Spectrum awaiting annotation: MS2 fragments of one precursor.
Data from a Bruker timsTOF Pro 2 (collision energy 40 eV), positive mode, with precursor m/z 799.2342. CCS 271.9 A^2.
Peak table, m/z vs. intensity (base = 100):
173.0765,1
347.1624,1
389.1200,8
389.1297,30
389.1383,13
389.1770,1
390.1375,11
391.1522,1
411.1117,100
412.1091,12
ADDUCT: [2M+Na]+
FORMULA: C23H17FN2O3
SMILES: c1cc(C(=O)N(C)Cc2cccc(F)c2)cc(N2C(=O)c3ccccc3C2=O)c1
